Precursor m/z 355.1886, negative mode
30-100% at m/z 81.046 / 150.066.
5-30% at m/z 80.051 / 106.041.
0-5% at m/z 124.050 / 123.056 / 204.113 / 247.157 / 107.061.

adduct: [M-H]-
neutral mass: 356.1961
formula: C18H24N6O2
name: (4aR,8aR)-1,4-bis(4-methyl-1H-pyrazole-3-carbonyl)-decahydroquinoxaline
smiles: Cc1cn[nH]c1C(=O)N1CCN(C(=O)c2[nH]ncc2C)C2CCCCC21
instrument: Bruker timsTOF Pro 2
collision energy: 60 eV
ccs: 184.9
